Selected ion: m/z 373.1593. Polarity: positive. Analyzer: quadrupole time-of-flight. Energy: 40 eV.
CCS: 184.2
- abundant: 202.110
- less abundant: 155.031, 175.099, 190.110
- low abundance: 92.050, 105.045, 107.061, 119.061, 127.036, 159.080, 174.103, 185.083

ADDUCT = [M+H]+
FORMULA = C18H18F2N6O
PRECURSOR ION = C18H19F2N6O+
SMILES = CCc1nnc(C2CN(C(=O)c3cc(C)c(F)cc3F)Cc3c[nH]nc32)[nH]1
